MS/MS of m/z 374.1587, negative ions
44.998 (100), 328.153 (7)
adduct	[M+HCOO]-
candidate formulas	C12H28NO7P (+0.5 ppm), C15H19N7O2 (+1.4 ppm), C9H25Cl2N9 (-1.5 ppm); 19 CHNOPSFCl formulas within 5 ppm
formula	C15H19N7O2
smiles	c1cc(N2CCC(C(=O)N3CCNC(=O)C3)CC2)nn2cnnc12
instrument	Orbitrap ID-X
collision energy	NCE 20%
